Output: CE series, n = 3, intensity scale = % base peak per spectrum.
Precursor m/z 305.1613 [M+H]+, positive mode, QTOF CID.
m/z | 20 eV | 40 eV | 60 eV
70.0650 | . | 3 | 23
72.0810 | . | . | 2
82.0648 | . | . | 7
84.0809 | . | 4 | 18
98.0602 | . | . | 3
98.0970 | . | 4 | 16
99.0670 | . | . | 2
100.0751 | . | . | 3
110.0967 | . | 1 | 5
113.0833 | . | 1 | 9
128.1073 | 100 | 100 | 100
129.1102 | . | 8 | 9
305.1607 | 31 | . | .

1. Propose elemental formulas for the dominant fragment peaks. 128.1073 C7H14NO+, 98.0970 C6H12N+, 84.0809 C5H10N+, 70.0650 C4H8N+
2. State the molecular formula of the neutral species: C15H20N4O3
3. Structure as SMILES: CC1CN(C(C)C(=O)Nc2ccc3[nH]c(=O)[nH]c3c2)CCO1
